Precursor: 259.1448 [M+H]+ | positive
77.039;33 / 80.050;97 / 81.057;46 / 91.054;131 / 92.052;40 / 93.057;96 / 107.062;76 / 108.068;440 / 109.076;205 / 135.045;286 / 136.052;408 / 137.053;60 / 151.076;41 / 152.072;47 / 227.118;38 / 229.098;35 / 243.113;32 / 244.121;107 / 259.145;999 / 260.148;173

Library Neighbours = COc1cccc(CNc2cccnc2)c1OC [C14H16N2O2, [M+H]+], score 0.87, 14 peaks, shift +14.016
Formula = C15H18N2O2
Precursor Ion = C15H19N2O2+
Fragments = 244.121 C14H16N2O2+; 136.052 C8H8O2+; 135.045 C8H7O2+; 108.068 C6H8N2+; 107.062 C6H7N2+; 93.057 C6H7N+; 91.054 C7H7+; 80.050 C5H6N+
Diagnostic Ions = 91.054 = benzyl/tropylium
Smiles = COc1cccc(CNc2cccnc2C)c1OC
Name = N-[(2,3-dimethoxyphenyl)methyl]-2-methylpyridin-3-amine
Instrument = Bruker timsTOF Pro 2
Collision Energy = 20/40/60 eV combined
Ccs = 160.9
